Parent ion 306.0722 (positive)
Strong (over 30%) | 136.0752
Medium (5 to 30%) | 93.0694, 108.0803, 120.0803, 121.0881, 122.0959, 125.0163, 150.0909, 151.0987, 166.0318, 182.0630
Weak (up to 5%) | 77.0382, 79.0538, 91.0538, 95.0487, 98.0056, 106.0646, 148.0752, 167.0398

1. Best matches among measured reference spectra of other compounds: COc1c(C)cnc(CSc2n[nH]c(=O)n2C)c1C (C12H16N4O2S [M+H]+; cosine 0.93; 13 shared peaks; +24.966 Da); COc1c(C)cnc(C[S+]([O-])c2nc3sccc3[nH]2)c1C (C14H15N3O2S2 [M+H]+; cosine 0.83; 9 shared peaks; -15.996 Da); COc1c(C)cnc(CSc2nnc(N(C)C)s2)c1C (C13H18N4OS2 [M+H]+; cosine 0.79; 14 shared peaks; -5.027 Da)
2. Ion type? [M+H]+
3. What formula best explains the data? C14H15N3OS2
4. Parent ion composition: C14H16N3OS2+
5. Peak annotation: 182.0630 C9H12NOS+, 150.0909 C9H12NO+, 136.0752 C8H10NO+, 121.0881 C8H11N+, 120.0803 C8H10N+
6. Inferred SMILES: COc1c(C)cnc(CSc2nc3sccc3[nH]2)c1C
7. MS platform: Orbitrap ID-X
8. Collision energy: 60% (normalized)
